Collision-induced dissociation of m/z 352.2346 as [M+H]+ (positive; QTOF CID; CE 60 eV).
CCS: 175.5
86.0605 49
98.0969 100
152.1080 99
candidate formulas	C17H29N5O3 (+0.8 ppm), C17H32ClF2N3 (+5.8 ppm), C14H33N5O3S (-8.8 ppm); 17 CHNOPSFCl formulas within 10 ppm
formula	C17H29N5O3
fragments	152.1080 C9H14NO+, 98.0969 C6H12N+, 86.0605 C4H8NO+
smiles	C1(OC)CCN(C2CCCC2N(C)C(=O)CCn2ncn(C)c2=O)C1
